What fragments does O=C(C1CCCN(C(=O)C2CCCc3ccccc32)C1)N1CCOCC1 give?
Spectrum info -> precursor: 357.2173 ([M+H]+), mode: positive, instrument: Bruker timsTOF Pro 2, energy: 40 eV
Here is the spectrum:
{84.081, 185} C5H10N+,{88.076, 87} C4H10NO+,{91.055, 67} C7H7+,{100.076, 37} C5H10NO+,{112.076, 293} C6H10NO+,{129.070, 21} C10H9+,{131.086, 1000} C10H11+,{170.118, 69} C9H16NO2+,{199.145, 642} C10H19N2O2+.
CCS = 186.3
